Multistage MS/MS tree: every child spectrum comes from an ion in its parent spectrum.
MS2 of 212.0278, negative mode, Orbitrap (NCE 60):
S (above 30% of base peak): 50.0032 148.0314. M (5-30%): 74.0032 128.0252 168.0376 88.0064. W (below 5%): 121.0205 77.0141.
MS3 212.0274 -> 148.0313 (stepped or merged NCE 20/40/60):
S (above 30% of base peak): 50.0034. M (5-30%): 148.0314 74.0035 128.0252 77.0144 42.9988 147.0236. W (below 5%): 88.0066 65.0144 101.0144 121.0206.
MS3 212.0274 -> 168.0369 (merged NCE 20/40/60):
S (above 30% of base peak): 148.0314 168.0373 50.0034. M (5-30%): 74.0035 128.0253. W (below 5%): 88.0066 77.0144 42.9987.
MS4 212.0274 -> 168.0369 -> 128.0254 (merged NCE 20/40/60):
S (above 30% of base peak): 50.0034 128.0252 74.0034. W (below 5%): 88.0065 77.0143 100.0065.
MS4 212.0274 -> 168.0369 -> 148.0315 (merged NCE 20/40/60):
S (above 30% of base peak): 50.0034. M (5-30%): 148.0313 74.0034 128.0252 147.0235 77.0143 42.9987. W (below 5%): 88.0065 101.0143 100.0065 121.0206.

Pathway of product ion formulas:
C8H4F2N3O2- -(CHFO2)-> C7H3FN3-
C8H4F2N3O2- -(CO2)-> C7H4F2N3- -(F2H2)-> C7H2N3-
C8H4F2N3O2- -(CO2)-> C7H4F2N3- -(FH)-> C7H3FN3-
- PRECURSOR_TYPE: [M-H]-
- Chemical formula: C8H5F2N3O2
- Suggested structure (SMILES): O=C(O)c1c(C(F)F)nc2cnccn12
- Which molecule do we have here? 2-(difluoromethyl)imidazo[1,2-a]pyrazine-3-carboxylic acid
